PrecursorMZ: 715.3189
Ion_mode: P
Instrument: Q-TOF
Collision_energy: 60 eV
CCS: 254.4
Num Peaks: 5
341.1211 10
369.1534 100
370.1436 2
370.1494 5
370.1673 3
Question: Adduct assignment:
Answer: [2M+Na]+
Question: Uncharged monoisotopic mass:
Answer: 346.1641
Question: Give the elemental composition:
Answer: C17H22N4O4
Question: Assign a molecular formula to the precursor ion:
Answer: C34H44N8NaO8+
